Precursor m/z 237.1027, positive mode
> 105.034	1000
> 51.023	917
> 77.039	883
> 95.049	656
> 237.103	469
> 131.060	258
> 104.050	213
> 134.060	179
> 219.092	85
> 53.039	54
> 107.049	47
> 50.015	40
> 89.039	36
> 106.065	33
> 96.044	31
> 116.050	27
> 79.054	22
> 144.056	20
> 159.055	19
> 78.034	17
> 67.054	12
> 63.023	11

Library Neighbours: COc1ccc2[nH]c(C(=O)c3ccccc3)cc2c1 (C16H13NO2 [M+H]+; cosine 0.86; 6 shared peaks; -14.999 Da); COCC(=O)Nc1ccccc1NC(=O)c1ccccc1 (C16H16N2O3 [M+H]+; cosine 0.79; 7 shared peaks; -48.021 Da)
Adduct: [M+H]+
Formula: C15H12N2O
Fragments: 219.092 C15H11N2+, 131.060 C8H7N2+, 105.034 C7H5O+, 104.050 C7H6N+, 77.039 C6H5+
Diagnostic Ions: 105.034 = benzoyl, 77.039 = phenyl
Rdbe: 11
Groups: amide, benzene ring, indole
Name: N-(1H-indol-5-yl)benzamide
Smiles: O=C(Nc1ccc2[nH]ccc2c1)c1ccccc1
Instrument: Orbitrap ID-X, MSn scans merged into one pseudo-MS2
Collision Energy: merged NCE 20/30/40/45/60
